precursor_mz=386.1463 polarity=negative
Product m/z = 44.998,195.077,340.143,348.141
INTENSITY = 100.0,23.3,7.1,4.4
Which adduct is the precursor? [M+HCOO]-
Neutral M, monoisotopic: 341.1488
Formula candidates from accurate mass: C11H20N9O2P (+1.0 ppm), C15H21F2N5S (-1.4 ppm), C17H19N5O3 (-2.0 ppm), C9H21ClFN9O2 (-2.9 ppm); 24 CHNOPSFCl formulas within 5 ppm
Elemental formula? C17H19N5O3
Which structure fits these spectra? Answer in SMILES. COc1cn(CC(=O)NCCc2nnc3ccccn23)c(C)cc1=O
Instrument: Orbitrap ID-X
CE: 15% (normalized)
